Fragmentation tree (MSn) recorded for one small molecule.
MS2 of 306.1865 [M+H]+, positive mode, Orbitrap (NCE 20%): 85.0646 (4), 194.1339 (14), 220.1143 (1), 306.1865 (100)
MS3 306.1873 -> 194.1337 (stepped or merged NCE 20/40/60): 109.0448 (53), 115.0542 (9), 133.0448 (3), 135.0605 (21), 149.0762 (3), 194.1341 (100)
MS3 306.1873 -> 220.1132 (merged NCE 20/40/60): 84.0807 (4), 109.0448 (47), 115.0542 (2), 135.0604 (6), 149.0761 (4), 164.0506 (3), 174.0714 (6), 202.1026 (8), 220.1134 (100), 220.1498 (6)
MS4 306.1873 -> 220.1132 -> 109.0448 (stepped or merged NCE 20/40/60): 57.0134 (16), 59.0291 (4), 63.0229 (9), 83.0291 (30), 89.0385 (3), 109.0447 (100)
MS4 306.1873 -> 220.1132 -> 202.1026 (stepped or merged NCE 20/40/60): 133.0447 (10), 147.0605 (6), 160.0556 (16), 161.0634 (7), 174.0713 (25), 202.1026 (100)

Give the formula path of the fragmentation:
C18H25FNO2+ -(C6H8O2)-> C12H17FN+
C18H25FNO2+ -(C5H10O)-> C13H15FNO+ -(C6H9NO)-> C7H6F+
C18H25FNO2+ -(C5H10O)-> C13H15FNO+ -(H2O)-> C13H13FN+
1. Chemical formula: C18H24FNO2
2. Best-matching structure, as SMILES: O=C(C1CCOCC1)N1CCCCC(c2ccc(F)cc2)C1
